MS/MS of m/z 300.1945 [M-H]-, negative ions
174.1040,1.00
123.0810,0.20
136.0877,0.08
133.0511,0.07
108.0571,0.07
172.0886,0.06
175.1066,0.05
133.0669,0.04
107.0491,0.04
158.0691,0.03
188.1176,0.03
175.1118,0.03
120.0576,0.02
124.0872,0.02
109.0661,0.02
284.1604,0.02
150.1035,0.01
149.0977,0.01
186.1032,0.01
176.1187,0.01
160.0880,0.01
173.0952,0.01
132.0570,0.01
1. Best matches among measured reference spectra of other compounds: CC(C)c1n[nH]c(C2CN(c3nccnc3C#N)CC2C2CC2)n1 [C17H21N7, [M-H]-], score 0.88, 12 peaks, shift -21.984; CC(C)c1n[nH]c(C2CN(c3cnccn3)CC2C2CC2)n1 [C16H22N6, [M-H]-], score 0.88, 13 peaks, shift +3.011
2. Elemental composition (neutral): C15H23N7
3. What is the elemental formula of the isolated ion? C15H22N7-
4. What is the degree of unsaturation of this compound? 8
5. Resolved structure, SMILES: CC(C)c1n[nH]c(C2CN(c3ncnn3C)CC2C2CC2)n1
6. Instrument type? Bruker timsTOF Pro 2
7. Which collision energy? 60 eV
8. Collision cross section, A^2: 179.3
